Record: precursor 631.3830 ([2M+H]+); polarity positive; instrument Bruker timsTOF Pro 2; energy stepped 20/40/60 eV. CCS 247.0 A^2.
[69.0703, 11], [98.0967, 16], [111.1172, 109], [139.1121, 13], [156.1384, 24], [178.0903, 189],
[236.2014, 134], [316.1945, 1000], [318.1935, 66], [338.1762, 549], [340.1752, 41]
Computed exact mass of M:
315.1868
Empirical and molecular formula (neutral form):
C16H29NO3S
What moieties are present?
amide; sulfone
Tentative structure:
C(C)C1CCCCC1C(=O)NC1CCCC(S(C)(=O)=O)C1
